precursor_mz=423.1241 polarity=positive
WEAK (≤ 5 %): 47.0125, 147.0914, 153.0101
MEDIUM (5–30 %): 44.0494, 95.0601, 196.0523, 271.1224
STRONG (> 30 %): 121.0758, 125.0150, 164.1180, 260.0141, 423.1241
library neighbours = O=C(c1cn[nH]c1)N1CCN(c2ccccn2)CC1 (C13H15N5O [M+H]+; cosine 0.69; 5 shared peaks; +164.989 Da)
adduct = [M+H]+
neutral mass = 422.1179
candidate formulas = C15H29F2O5PS2 (+1.5 ppm), C15H13F3N10O2 (-1.6 ppm), C19H23ClN4O3S (-2.6 ppm), C27H19ClN2O (-4.2 ppm), C14H21Cl2FN8O2 (+4.7 ppm); 123 CHNOPSFCl formulas within 5 ppm
formula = C19H23ClN4O3S
smiles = O=C(Cc1ccccc1Cl)NCCS(=O)(=O)N1CCN(c2ccccn2)CC1
instrument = Orbitrap ID-X
collision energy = NCE 20/30/60 merged
